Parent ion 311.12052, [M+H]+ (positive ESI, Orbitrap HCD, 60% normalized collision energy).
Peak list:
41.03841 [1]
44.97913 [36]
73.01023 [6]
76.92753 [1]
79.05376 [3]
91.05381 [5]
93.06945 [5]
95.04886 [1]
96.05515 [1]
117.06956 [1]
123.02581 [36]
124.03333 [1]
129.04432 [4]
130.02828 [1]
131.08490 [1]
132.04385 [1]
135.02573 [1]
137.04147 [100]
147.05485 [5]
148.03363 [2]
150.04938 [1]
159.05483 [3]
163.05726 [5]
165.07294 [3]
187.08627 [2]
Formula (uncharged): C18H18N2OS. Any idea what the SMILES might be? c1cc(C)ccc1SCCCn1cnc2ccccc2c1=O.
